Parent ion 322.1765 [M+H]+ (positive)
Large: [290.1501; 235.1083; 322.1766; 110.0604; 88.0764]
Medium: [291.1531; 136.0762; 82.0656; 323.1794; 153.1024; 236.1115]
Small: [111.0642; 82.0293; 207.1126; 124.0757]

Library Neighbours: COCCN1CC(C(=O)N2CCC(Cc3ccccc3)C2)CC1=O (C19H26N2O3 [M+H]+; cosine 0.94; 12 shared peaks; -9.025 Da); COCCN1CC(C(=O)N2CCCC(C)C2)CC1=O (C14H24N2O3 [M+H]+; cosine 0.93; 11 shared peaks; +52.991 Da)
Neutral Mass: 321.1689
Formula: C16H23N3O4
Fragments: 290.1501 C15H20N3O3+; 235.1083 C12H15N2O3+; 153.1024 C8H13N2O+; 136.0762 C8H10NO+; 110.0604 C6H8NO+; 88.0764 C4H10NO+; 82.0656 C5H8N+; 82.0293 C4H4NO+
Neutral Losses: CH4O (methanol) to 290.1501
Name: 1-(2-methoxyethyl)-4-[2-(3-methyl-1,2-oxazol-5-yl)pyrrolidine-1-carbonyl]pyrrolidin-2-one
Smiles: c1(C2CCCN2C(=O)C2CC(=O)N(CCOC)C2)cc(C)no1
Instrument: Bruker timsTOF Pro 2
Collision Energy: stepped 20/40/60 eV
Ccs: 169.4
